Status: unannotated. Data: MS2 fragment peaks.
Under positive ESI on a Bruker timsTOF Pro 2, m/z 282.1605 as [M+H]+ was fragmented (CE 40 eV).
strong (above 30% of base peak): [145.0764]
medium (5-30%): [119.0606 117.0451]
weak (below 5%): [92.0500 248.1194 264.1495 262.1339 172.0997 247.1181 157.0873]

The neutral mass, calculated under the [M+H]+ assumption, is 282.1605 - 1.0073 = 281.1532 Da.
Formula: C17H19N3O, +1.5 ppm, RDBE 10 (one of 15 candidates at 10 ppm).
Fragment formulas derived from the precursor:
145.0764 C9H9N2+, loss of C8H11NO
119.0606 C7H7N2+, loss of C10H13NO
117.0451 C7H5N2+, loss of C10H15NO
92.0500 C6H6N+, loss of C11H14N2O
Bond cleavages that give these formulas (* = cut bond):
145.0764 *Cc1cn2c(C)cccc2n1
119.0606 *c1cn2c(*)cccc2n1
117.0451 *c1cn2c(*)cccc2n1
Thus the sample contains {4-methyl-3-[({5-methylimidazo[1,2-a]pyridin-2-yl}methyl)amino]phenyl}methanol (C17H19N3O), drawn as Cc1ccc(CO)cc1NCc1cn2c(C)cccc2n1.
